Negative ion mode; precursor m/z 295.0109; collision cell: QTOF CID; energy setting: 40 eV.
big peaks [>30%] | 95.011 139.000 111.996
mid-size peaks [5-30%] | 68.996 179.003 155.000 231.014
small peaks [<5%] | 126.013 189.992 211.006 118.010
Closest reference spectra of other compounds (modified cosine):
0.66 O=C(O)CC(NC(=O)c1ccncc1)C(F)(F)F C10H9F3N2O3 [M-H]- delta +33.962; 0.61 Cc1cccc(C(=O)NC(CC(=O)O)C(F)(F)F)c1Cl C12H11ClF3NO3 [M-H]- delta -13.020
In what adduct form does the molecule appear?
[M-H]-
Neutral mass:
296.0176
Candidate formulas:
C6H14Cl2N2O7 (+1.3 ppm), C10H8ClF3N2O3 (+2.1 ppm), C15H14Cl2S (-3.9 ppm); 66 CHNOPSFCl formulas within 10 ppm
So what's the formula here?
C10H8ClF3N2O3
Proposed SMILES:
O=C(O)CC(NC(=O)c1ccncc1Cl)C(F)(F)F
